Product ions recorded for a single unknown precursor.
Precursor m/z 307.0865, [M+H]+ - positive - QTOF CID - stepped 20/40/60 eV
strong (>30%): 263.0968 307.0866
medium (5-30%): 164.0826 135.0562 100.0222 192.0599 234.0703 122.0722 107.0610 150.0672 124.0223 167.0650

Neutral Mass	306.0787
Precursor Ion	C13H15N4O3S+
Fragments	263.0968 C12H15N4OS+; 164.0826 C8H10N3O+; 135.0562 C7H7N2O+; 122.0722 C6H8N3+; 100.0222 C4H6NS+
Neutral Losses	CO2 (carbon dioxide) to 263.0968
Formula	C13H14N4O3S
Rdbe	9
Groups	carboxylic acid; aniline nitrogen; morpholine; thiazole; pyrimidine
Smiles	Cc1csc(C2CN(c3cc(C(=O)O)ncn3)CCO2)n1
